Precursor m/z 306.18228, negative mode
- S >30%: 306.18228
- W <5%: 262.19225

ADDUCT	[M-H]-
FORMULA	C16H25N3O3
PRECURSOR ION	C16H24N3O3-
SMILES	CC(C)(C)n1cc(C(=O)NC2(C(=O)O)CCCCCC2)cn1
INSTRUMENT	Orbitrap ID-X
COLLISION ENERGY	NCE 20%
